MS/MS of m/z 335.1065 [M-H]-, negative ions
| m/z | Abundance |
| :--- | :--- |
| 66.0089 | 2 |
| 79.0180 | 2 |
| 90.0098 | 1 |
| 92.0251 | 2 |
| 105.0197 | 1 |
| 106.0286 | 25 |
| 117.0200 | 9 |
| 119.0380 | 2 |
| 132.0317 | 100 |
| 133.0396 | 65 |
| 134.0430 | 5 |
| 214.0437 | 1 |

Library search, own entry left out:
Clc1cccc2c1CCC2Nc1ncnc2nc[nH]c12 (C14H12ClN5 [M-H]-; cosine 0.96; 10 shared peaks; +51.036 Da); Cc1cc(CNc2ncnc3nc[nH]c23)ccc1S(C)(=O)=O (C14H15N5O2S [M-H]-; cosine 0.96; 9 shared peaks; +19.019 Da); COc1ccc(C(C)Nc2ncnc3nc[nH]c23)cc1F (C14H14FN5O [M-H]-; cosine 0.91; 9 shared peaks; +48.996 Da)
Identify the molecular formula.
C17H13FN6O
To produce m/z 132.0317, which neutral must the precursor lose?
C12H10FNO
Which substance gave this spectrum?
N-{[3-fluoro-4-(pyridin-3-yloxy)phenyl]methyl}-7H-purin-6-amine
What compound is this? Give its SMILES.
Fc1cc(CNc2ncnc3nc[nH]c23)ccc1Oc1cccnc1
Which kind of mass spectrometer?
Bruker timsTOF Pro 2
Which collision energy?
60 eV
Collision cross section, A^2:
180.3
